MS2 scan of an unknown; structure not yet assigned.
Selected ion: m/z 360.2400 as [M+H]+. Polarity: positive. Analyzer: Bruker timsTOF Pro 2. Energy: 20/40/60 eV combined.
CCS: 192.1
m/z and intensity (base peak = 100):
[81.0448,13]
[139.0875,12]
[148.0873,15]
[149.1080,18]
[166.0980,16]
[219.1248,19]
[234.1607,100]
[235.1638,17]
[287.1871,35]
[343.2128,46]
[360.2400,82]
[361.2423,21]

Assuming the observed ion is [M+H]+, M is 360.2400 - 1.0073 = 359.2327 Da.
Mass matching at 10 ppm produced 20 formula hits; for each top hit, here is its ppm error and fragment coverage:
C14H32F3N5S -0.9 ppm, 57%
C10H31FN9O2P +1.4 ppm, 70%
C19H29N5O2 +1.7 ppm, 88%
C14H30ClN9 +4.0 ppm, 68%
C17H28F3N5 +8.5 ppm, 84%
Note: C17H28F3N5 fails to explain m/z 139.0875, but C19H29N5O2 accounts for it as C7H11N2O+.
Scoring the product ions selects C19H29N5O2 (mass error +1.7 ppm, RDBE 8).
Fragments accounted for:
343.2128 C19H27N4O2+, loss of ammonia (H3N)
287.1871 C16H23N4O+, loss of C3H7NO
234.1607 C13H20N3O+, loss of C6H10N2O
166.0980 C8H12N3O+, loss of C11H18N2O
149.1080 C9H13N2+, loss of C10H17N3O2
It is (2R,3S)-N-[(1-cyclopentyl-1H-pyrazol-5-yl)methyl]-2-[1-(2-methoxyethyl)-1H-pyrazol-4-yl]oxolan-3-amine, C19H29N5O2; SMILES string COCCn1cc(C2OCCC2NCc2ccnn2C2CCCC2)cn1.
